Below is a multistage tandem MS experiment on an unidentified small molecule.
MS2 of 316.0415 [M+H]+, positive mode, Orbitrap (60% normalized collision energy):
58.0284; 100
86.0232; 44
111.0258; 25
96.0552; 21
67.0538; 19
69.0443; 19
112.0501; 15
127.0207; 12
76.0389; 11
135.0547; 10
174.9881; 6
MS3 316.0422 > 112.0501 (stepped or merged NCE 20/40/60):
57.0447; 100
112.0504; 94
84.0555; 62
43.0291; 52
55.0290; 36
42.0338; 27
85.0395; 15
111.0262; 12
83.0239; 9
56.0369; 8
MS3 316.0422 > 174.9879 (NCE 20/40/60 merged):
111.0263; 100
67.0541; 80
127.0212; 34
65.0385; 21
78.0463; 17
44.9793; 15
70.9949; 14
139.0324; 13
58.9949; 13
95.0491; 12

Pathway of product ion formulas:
C11H14N3O4S2+ -(C7H8O3S2)-> C4H6N3O+
C11H14N3O4S2+ -(C5H7N3O2)-> C6H7O2S2+
Question: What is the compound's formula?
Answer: C11H13N3O4S2
Question: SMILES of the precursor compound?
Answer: Cc1cc(S(=O)(=O)Nc2cnn(CC(=O)O)c2)c(C)s1
